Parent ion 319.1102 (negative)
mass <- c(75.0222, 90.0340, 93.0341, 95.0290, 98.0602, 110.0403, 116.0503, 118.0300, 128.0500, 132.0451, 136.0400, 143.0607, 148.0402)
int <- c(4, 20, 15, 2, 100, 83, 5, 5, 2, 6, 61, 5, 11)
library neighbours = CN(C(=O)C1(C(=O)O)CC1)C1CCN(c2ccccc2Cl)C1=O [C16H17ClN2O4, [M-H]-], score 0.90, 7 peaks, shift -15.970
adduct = [M-H]-
neutral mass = 320.1172
formula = C16H17FN2O4
fragments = 148.0402 C8H6NO2-; 136.0400 C7H6NO2-; 132.0451 C8H6NO-; 118.0300 C7H4NO-; 110.0403 C6H5FN-; 98.0602 C5H8NO-; 93.0341 C6H5O-; 90.0340 C6H4N-
groups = carboxylic acid; amide; lactam; benzene ring; aryl fluoride
smiles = CN(C(=O)C1(C(=O)O)CC1)C1CCN(c2ccccc2F)C1=O
instrument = Bruker timsTOF Pro 2
collision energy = 60 eV
ccs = 188.8
